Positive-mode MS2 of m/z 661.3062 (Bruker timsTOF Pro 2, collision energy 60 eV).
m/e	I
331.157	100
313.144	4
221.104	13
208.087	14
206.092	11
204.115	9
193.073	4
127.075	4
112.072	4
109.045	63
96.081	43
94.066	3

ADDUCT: [2M+H]+
FORMULA: C17H19FN4O2
FRAGMENTS: 331.157 C17H20FN4O2+; 206.092 C10H12N3O2+; 109.045 C7H6F+; 96.081 C6H10N+
DIAGNOSTIC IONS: 109.045 = fluorobenzyl
SMILES: O=C(Cc1noc(C23CCC2CNC3)n1)NCc1cccc(F)c1
